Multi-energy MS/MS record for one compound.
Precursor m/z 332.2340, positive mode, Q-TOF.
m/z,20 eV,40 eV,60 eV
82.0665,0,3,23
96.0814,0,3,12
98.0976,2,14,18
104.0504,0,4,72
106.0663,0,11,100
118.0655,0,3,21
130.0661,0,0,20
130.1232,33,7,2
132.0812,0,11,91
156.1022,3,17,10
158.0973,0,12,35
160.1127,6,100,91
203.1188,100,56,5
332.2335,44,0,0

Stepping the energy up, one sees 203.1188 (C12H15N2O+) lose its lead to 106.0663 (C7H8N+).
Which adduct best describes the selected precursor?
[M+H]+
Annotated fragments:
203.1188 C12H15N2O+; 160.1127 C11H14N+; 158.0973 C11H12N+; 156.1022 C8H14NO2+; 132.0812 C9H10N+; 130.1232 C7H16NO+; 130.0661 C9H8N+; 118.0655 C8H8N+
Predicted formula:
C19H29N3O2
Name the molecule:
3-methoxy-4-methyl-N-(1-phenylpiperidin-4-yl)piperidine-1-carboxamide
Q: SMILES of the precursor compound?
c1ccccc1N1CCC(NC(=O)N2CCC(C)C(OC)C2)CC1
